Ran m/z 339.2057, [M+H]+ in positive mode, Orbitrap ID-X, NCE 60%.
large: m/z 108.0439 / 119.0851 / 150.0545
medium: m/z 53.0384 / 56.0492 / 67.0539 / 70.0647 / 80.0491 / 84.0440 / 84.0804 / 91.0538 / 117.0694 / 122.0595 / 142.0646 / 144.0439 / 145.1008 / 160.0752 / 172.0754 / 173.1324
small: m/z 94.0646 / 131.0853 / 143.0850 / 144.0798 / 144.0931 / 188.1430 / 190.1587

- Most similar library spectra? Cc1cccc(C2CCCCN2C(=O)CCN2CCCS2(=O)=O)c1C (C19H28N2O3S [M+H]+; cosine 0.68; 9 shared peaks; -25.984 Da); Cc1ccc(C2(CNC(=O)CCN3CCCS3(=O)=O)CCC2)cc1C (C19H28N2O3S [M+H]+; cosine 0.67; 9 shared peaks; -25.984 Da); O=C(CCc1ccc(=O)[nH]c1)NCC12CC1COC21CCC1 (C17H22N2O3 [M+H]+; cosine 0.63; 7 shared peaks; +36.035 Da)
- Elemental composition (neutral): C21H26N2O2
- Parent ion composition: C21H27N2O2+
- Major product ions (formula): 172.0754 C11H10NO+; 150.0545 C8H8NO2+; 119.0851 C9H11+; 108.0439 C6H6NO+; 84.0804 C5H10N+
- Annotated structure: c1cc(CCC(=O)N2CCCC(c3ccc(CC)cc3)C2)c[nH]c1=O
